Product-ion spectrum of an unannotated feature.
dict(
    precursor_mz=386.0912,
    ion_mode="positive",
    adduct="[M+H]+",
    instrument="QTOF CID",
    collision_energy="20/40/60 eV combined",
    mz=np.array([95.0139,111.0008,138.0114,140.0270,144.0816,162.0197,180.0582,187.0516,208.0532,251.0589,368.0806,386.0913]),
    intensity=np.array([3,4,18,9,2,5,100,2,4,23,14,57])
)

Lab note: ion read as [M+H]+, so M = 386.0912 - 1.0073 = 385.0839 Da.
Elemental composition C19H16ClN3O4 (+2.6 ppm, RDBE 13), picked from 157 formulas within 10 ppm.
Formulas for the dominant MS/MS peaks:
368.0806 C19H15ClN3O3+, loss of water (H2O)
251.0589 C12H12ClN2O2+, loss of C7H5NO2
208.0532 C11H11ClNO+, loss of C8H6N2O3
180.0582 C10H11ClN+, loss of C9H6N2O4
162.0197 C8H4NO3+, loss of C11H13ClN2O
140.0270 C7H7ClN+, loss of C12H10N2O4
138.0114 C7H5ClN+, loss of C12H12N2O4
Assign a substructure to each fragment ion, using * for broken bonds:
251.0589 *C(=O)NC1CCCN(c2ccccc2Cl)C1=O
208.0532 *C1CCCN(c2ccccc2Cl)C1=O
162.0197 *C(=O)c1cc(-c2ccco2)on1
140.0270 *CN(*)c1ccccc1Cl
The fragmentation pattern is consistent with O=C(NC1CCCN(c2ccccc2Cl)C1=O)c1cc(-c2ccco2)on1, formula C19H16ClN3O4.
